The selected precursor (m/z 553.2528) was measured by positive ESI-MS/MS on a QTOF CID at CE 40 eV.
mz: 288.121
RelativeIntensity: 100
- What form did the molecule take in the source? [2M+Na]+
- Which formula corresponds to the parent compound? C14H19NO4
- Deduce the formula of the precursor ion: C28H38N2NaO8+
- Give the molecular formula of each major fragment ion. 288.121 C14H19NNaO4+
